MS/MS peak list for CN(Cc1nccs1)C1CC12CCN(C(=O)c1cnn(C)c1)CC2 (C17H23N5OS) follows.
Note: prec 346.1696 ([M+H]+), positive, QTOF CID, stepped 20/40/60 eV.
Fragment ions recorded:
moz: 98.006 abundance: 0.03
moz: 109.040 abundance: 1.00
moz: 141.049 abundance: 0.02
moz: 218.129 abundance: 0.16
moz: 261.172 abundance: 0.12
moz: 346.170 abundance: 0.21
CCS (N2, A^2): 177.7
